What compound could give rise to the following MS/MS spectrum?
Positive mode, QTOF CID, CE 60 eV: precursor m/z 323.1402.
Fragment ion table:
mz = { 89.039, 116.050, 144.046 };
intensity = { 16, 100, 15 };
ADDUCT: [M+H]+
FORMULA: C19H18N2O3
SMILES: O=C(c1cccc2[nH]ccc12)N1CCOC(c2cccc(O)c2)C1
